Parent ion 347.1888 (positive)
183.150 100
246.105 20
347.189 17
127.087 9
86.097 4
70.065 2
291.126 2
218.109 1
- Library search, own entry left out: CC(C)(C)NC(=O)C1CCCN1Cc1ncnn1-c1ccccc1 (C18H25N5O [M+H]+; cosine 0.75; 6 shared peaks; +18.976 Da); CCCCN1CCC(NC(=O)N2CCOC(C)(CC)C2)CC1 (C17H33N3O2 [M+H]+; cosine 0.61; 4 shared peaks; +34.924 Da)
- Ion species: [M+H]+
- Enter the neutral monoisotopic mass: 346.1805
- State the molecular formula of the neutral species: C18H23FN4O2
- Diagnostic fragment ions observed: 70.065 = pyrrolinium (proline/pyrrolidine immonium)
- Tentative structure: CC(C)(C)NC(=O)C1CCCN1Cc1nc(-c2ccccc2F)no1
- Which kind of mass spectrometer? Bruker timsTOF Pro 2
- Which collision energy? 20 eV
- Collision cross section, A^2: 185.0
